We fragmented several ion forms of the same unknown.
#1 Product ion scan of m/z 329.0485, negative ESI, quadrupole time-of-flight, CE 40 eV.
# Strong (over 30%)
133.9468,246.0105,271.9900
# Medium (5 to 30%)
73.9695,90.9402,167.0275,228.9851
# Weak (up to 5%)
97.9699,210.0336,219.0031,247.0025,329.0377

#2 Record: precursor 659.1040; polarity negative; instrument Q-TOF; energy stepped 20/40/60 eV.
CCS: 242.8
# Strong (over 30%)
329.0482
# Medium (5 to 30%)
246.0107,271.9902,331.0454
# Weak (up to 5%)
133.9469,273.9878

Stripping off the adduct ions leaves 330.0558 from 329.0485 as [M-H]-; 330.0556 from 659.1040 as [2M-H]-.
Formula: C12H15ClN4O3S
Fragments: from the [M-H]- precursor, 271.9900 C9H7ClN3O3S-, 246.0105 C8H9ClN3O2S-, 228.9851 C8H6ClN2O2S-, 210.0336 C8H8N3O2S-, 133.9468 C3HClNOS-
Smiles: O=C(NC1CC1)NC1CCN(C(=O)c2snc(O)c2Cl)C1
